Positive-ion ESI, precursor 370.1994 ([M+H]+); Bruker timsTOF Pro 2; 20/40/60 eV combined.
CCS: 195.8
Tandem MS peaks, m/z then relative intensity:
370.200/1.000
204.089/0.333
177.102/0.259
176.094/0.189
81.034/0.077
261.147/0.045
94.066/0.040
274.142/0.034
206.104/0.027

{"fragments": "261.147 C12H17N6O+; 204.089 C9H10N5O+; 177.102 C10H13N2O+; 176.094 C8H10N5+; 81.034 C5H5O+", "formula": "C18H23N7O2", "rdbe": "11", "smiles": "Cc1nc2nc(N)nn2c(C)c1CC(=O)N1CCN(Cc2ccco2)CC1"}
